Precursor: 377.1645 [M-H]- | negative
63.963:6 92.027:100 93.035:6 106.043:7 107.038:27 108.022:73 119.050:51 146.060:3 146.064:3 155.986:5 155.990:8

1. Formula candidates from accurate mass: C11H29ClFN6O3P (+1.7 ppm), C18H26N4O3S (-2.1 ppm), C14H29ClF2N2O5 (-4.0 ppm); 83 CHNOPSFCl formulas within 10 ppm
2. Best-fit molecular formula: C18H26N4O3S
3. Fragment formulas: 146.064 C6H12NOS-, 93.035 C6H5O-, 92.027 C4H2N3-, 63.963 O2S-
4. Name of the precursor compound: N-cyclooctyl-4-[(1-methyl-1H-1,2,4-triazol-5-yl)methoxy]benzene-1-sulfonamide
5. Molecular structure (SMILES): Cn1ncnc1COc1ccc(S(=O)(=O)NC2CCCCCCC2)cc1
6. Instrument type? Bruker timsTOF Pro 2
7. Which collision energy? 60 eV
8. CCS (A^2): 197.8
